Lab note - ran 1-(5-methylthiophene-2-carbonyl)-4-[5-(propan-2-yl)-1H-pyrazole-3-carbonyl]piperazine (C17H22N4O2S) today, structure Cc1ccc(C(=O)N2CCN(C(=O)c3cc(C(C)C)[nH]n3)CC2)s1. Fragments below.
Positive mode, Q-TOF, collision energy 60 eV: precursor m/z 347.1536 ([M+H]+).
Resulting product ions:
strong (above 30% of base peak): m/z 125.006
medium (5-30%): m/z 137.072, 97.011
weak (below 5%): m/z 122.048, 94.053
